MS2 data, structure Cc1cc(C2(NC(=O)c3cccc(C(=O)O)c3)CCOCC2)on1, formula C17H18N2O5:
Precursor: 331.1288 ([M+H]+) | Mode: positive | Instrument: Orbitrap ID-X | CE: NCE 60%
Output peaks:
67.0539 29 C5H7+
79.0539 23 C6H7+
82.0284 100 C4H4NO+
83.0488 52 C5H7O+
95.0488 18 C6H7O+
105.0331 17 C7H5O+
136.0753 38 C8H10NO+
149.0230 23 C8H5O3+
